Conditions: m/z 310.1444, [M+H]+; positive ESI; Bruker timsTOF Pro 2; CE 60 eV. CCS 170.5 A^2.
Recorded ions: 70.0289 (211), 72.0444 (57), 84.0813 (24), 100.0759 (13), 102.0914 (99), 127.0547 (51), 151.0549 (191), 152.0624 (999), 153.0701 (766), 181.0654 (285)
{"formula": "C19H19NO3", "groups": "amide; benzene ring; morpholine; furan", "smiles": "CC1COCCN1C(=O)Cc1coc2ccc3ccccc3c12"}
